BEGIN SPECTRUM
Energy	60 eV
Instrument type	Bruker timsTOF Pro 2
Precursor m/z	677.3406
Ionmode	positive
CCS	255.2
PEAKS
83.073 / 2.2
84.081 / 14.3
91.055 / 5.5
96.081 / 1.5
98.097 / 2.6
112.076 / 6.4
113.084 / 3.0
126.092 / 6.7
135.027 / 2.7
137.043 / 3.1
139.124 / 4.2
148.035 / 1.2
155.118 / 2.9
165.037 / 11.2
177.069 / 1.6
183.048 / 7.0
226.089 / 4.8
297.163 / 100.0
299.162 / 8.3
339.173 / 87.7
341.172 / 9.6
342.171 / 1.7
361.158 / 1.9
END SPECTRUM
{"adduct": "[2M+H]+", "formula": "C17H26N2O3S", "fragments": "339.173 C17H27N2O3S+; 297.163 C15H25N2O2S+; 84.081 C5H10N+", "rdbe": "6", "smiles": "CC(=O)N1CCC(CN(C)S(=O)(=O)c2ccccc2C(C)C)C1"}
